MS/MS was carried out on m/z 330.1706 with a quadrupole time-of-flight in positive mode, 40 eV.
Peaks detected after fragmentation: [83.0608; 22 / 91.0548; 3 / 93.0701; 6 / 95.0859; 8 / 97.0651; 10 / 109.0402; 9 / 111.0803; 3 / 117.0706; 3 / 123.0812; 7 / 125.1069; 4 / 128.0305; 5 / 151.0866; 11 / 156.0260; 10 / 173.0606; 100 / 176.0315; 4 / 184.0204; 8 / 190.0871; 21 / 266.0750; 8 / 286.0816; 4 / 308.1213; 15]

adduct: [M+H]+
neutral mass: 329.1627
precursor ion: C19H24NO4+
fragments: 190.0871 C11H12NO2+; 173.0606 C11H9O2+; 97.0651 C6H9O+
formula: C19H23NO4
rdbe: 9
groups: amide; benzene ring; furan
smiles: Cc1c(C(=O)NC2CCOC23CCOCC3)oc2c(C)cccc12
name: N-{1,8-dioxaspiro[4.5]decan-4-yl}-3,7-dimethyl-1-benzofuran-2-carboxamide
